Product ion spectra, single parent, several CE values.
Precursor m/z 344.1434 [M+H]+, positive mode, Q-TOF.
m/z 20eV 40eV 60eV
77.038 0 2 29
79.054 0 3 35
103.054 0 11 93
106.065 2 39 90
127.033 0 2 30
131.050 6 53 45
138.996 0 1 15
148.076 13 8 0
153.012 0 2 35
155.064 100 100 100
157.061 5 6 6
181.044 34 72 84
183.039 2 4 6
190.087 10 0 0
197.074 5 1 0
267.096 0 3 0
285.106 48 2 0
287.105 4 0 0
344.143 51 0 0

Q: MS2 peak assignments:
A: 285.106 C16H17N2OS+, 181.044 C8H9N2OS+, 155.064 C7H11N2S+, 153.012 C6H5N2OS+, 148.076 C9H10NO+, 138.996 C5H3N2OS+, 131.050 C9H7O+, 127.033 C5H7N2S+
Q: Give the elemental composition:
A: C18H21N3O2S
Q: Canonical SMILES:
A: CC(=O)NC(CC(=O)Nc1nc2c(s1)CCCC2)c1ccccc1
